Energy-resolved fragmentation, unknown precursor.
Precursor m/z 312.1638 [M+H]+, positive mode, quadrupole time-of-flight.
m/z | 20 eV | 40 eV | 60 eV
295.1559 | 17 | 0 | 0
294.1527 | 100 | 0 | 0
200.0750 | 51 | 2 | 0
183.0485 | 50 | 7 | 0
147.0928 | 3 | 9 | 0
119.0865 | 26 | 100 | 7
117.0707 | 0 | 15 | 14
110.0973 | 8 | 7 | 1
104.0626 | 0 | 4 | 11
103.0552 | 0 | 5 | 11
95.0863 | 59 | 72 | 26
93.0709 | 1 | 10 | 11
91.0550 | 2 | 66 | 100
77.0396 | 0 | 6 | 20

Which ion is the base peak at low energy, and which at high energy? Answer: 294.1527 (C16H24NO2S+) and 91.0550 (C7H7+), respectively.
1. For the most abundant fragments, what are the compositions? 294.1527 C16H24NO2S+, 200.0750 C9H14NO2S+, 183.0485 C9H11O2S+, 119.0865 C9H11+, 117.0707 C9H9+, 104.0626 C8H8+, 103.0552 C8H7+, 95.0863 C7H11+
2. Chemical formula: C16H25NO3S
3. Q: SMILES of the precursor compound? CC(C)c1cccc(S(=O)(=O)NC2CCCC2(C)CO)c1
